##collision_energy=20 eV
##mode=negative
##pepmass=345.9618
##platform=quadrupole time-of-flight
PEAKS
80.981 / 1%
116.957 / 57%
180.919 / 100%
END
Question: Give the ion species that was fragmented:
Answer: [M-H]-
Question: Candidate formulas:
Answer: C12HF4NO7 (+0.5 ppm), C12H10ClNO5S2 (+0.5 ppm), C11H10NO6PS2 (+1.0 ppm), C15H7Cl2N3OS (+1.1 ppm), C13H5F4NO2S2 (-2.0 ppm); 89 CHNOPSFCl formulas within 10 ppm
Question: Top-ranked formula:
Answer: C12H10ClNO5S2
Question: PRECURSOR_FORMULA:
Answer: C12H9ClNO5S2-
Question: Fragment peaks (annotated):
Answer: 180.919 C4H2ClO2S2-; 116.957 C4H2ClS-
Question: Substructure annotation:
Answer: carboxylic acid; phenol; sulfonamide; benzene ring; thiophene; aryl chloride
Question: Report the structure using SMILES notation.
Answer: c1(O)ccc(C(NS(=O)(=O)c2ccc(Cl)s2)C(=O)O)cc1
